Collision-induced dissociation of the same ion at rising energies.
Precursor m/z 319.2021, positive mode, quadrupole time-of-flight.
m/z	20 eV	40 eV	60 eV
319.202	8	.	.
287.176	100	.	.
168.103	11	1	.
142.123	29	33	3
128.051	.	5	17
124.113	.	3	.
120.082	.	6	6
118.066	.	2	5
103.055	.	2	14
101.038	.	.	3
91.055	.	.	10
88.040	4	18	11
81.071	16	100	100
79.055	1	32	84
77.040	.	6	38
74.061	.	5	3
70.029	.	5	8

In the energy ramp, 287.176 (C17H23N2O2+) starts as the base peak and 81.071 (C6H9+) ends as it.
1. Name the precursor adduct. [M+H]+
2. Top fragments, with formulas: 287.176 C17H23N2O2+, 168.103 C9H14NO2+, 142.123 C8H16NO+, 128.051 C9H6N+, 103.055 C8H7+, 91.055 C7H7+, 88.040 C3H6NO2+, 81.071 C6H9+
3. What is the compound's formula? C18H26N2O3
4. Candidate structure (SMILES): COC(CNC(=O)N1CCOCC2(CCC2)C1)c1ccccc1
